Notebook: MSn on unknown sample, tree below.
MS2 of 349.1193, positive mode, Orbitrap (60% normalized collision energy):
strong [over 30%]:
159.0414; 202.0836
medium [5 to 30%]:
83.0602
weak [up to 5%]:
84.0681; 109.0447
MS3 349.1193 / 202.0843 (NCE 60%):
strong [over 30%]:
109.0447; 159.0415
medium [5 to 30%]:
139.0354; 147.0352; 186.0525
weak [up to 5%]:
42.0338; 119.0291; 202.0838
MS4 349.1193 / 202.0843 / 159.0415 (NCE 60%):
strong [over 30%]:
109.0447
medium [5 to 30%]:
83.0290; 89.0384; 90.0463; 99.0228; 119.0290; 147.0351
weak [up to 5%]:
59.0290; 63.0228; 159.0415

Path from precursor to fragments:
C15H20F3N2O2S+, minus C5H9NO2S gives C10H11F3N+, minus C2H5N gives C8H6F3+
{"adduct": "[M+H]+", "formula": "C15H19F3N2O2S", "smiles": "O=S(=O)(C1CC1)N1CCN(Cc2cccc(C(F)(F)F)c2)CC1"}
